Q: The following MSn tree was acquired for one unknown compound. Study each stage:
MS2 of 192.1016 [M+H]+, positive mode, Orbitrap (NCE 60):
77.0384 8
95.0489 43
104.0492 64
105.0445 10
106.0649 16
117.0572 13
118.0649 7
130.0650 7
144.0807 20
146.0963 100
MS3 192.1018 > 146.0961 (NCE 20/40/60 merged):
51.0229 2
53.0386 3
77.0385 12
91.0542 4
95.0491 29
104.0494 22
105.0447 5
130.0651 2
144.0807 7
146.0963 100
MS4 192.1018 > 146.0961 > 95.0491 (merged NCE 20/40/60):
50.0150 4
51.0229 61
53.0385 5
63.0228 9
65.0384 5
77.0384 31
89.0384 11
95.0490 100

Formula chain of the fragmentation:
C11H14NO2+ -(CH2O2)-> C10H12N+
formula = C11H13NO2
name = 1-phenylpyrrolidine-2-carboxylic acid
smiles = C(=O)(O)C1CCCN1c1ccccc1
